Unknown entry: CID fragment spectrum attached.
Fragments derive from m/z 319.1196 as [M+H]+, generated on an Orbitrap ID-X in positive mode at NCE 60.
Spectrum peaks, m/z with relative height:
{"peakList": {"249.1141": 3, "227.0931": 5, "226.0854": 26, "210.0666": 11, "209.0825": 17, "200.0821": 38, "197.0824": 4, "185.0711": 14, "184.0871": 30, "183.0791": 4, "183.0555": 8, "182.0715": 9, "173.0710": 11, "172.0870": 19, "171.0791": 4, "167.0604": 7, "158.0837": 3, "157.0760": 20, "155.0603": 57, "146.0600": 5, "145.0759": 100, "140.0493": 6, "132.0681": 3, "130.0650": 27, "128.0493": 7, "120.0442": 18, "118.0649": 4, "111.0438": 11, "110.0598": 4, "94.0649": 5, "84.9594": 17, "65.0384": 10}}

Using [M+H]+, the arithmetic 319.1196 - 1.0073 gives 318.1123 Da for M.
For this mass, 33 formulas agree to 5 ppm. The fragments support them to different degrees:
C15H15FN4O3 -1.6 ppm, 97%
C9H16FN8O2P +1.7 ppm, 97%
C18H14N4O2 +2.0 ppm, 97%
C13H15ClN8 +4.7 ppm, 89%
Fragment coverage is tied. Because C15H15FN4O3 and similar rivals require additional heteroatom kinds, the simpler C18H14N4O2 is chosen (+2.0 ppm; RDBE 14).
Fragment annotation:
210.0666 C12H8N3O+, loss of C6H7NO
209.0825 C12H9N4+, loss of C6H6O2
200.0821 C11H10N3O+, loss of C7H5NO
184.0871 C11H10N3+, loss of C7H5NO2
182.0715 C11H8N3+, loss of C7H7NO2
111.0438 C6H7O2+, loss of C12H8N4
65.0384 C5H5+, loss of C13H10N4O2
Pieces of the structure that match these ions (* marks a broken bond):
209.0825 *c1ncnc2[nH]c(-c3cccc(N)c3)cc12
111.0438 *Oc1cccc(O)c1
The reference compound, n1cnc(Oc2cccc(O)c2)c2cc(-c3cccc(N)c3)[nH]c12, has the formula C18H14N4O2.
Likely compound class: Organoheterocyclic compounds > Pyrroles > Substituted pyrroles
